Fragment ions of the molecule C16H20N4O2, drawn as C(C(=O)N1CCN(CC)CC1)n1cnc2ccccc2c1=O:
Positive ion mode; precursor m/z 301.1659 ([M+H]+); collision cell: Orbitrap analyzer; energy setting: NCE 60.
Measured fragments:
Intense:
159.055 [C9H7N2O+]	129.044 [C8H5N2+]
Moderate:
187.050 [C10H7N2O2+]	177.066	130.028 [C8H4NO+]	115.123 [C6H15N2+]
Faint:
132.044	113.107 [C6H13N2+]	72.080 [C4H10N+]
